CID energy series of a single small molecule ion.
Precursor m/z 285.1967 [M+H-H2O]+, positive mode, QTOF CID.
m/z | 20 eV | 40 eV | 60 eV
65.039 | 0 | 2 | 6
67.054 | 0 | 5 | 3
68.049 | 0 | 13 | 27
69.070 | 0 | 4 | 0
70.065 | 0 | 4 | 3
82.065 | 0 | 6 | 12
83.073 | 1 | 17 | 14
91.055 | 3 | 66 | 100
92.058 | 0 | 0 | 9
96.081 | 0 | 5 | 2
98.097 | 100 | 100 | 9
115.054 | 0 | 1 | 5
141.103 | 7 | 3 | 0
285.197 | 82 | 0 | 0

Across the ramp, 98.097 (C6H12N+) is the base peak at the low end and 91.055 (C7H7+) at the high end.
Q: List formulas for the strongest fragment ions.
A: 98.097 C6H12N+; 91.055 C7H7+; 83.073 C5H9N+; 82.065 C5H8N+; 68.049 C4H6N+
Q: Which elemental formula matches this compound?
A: C18H26N2O2
Q: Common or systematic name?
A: 3-(2-cyclopropyl-2-hydroxyethyl)-3-methyl-1-[(1-phenylcyclobutyl)methyl]urea
Q: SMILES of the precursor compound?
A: CN(CC(O)C1CC1)C(=O)NCC1(c2ccccc2)CCC1
